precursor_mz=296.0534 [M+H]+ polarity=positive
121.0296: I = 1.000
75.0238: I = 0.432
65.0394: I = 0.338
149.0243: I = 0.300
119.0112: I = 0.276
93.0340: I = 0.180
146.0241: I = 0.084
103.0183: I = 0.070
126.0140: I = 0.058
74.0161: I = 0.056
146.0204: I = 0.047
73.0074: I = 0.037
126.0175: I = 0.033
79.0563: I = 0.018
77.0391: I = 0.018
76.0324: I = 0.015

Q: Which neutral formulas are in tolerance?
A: C14H8F3NO3 (+1.7 ppm), C10H7F2N7S (+3.2 ppm), C13H14NO3PS (+9.9 ppm); 62 CHNOPSFCl formulas within 10 ppm
Q: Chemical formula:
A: C14H8F3NO3
Q: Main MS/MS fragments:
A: 149.0243 C8H5O3+; 146.0241 C8H4NO2+; 93.0340 C6H5O+
Q: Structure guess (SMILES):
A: c1c(F)c(F)cc(F)c1NC(=O)c1cccc(C(=O)O)c1
Q: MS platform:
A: Bruker timsTOF Pro 2
Q: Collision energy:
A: 60 eV
Q: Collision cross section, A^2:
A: 164.3
